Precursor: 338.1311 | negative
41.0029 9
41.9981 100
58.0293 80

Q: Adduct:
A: [M-H]-
Q: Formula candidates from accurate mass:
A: C19H18FN3O2 (+0.2 ppm), C12H23F5NO2P (-0.8 ppm), C21H22ClNO (-1.8 ppm), C13H24Cl2FN5 (-2.7 ppm), C16H19F2N3O3 (-3.2 ppm); 26 CHNOPSFCl formulas within 5 ppm
Q: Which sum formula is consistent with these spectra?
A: C19H18FN3O2
Q: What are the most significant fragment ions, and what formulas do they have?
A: 58.0293 C2H4NO-; 41.9981 CNO-; 41.0029 C2HO-
Q: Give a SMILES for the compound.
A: Cn1cc(C(=O)NC(CC(N)=O)c2ccccc2)c2cc(F)ccc21
Q: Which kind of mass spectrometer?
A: Orbitrap ID-X
Q: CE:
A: NCE 60
